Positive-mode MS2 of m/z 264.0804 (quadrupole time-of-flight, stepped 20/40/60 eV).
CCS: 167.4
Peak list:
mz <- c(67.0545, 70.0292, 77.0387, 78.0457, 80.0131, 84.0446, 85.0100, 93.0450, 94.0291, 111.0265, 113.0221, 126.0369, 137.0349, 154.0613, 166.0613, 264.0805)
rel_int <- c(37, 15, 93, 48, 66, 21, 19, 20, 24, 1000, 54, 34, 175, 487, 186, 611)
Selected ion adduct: [M+H]+. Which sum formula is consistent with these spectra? C12H13N3O2S. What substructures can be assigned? amide; thiophene. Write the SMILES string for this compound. Cc1ccsc1CNC(=O)c1ccc(=O)n(C)n1.
